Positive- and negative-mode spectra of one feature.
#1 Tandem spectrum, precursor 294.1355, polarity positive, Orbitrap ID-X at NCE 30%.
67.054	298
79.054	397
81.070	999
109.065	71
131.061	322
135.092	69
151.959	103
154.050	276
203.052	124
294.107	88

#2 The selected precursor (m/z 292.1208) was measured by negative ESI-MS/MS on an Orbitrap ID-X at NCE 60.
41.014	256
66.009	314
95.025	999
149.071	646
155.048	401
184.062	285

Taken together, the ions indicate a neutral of 293.1282 from 294.1355 as [M+H]+, 293.1281 from 292.1208 as [M-H]-.
formula	C16H15N5O
fragments	from the [M+H]+ precursor, 131.061 C8H7N2+; 81.070 C6H9+; 79.054 C6H7+; 67.054 C5H7+
smiles	n1[nH]nc(-c2noc(C3CC4(CC4)C3)n2)c1-c1ccccc1
